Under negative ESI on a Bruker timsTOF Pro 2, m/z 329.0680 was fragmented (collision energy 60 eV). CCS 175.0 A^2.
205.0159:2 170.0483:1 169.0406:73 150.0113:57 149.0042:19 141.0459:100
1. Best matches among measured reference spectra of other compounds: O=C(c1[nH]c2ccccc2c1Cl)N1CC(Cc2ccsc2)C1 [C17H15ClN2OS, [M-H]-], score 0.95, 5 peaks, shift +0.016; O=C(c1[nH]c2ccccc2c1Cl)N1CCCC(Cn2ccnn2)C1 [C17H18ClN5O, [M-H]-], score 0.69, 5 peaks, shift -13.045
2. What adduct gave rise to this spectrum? [M-H]-
3. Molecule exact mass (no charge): 330.0747
4. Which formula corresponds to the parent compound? C15H14ClF3N2O
5. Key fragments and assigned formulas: 169.0406 C10H5N2O-, 150.0113 C8H5ClN-, 149.0042 C8H4ClN-, 141.0459 C9H5N2-
6. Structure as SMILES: C1(CCC(F)(F)F)CN(C(=O)c2[nH]c3ccccc3c2Cl)C1
7. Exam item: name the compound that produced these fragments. 3-chloro-2-[3-(3,3,3-trifluoropropyl)azetidine-1-carbonyl]-1H-indole
